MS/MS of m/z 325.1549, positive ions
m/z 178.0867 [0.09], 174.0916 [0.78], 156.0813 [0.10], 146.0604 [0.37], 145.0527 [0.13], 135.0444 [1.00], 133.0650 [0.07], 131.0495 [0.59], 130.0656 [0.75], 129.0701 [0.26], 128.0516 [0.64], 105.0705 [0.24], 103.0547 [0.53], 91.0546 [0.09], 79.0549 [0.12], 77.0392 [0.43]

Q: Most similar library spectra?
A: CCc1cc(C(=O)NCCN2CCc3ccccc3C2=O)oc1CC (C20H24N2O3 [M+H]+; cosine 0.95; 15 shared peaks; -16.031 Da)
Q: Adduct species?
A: [M+H]+
Q: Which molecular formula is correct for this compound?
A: C19H20N2O3
Q: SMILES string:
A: O=C(NCCN1CCc2ccccc2C1=O)c1occ2c1CCC2
Q: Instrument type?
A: Bruker timsTOF Pro 2
Q: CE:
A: 60 eV
Q: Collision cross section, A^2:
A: 179.8
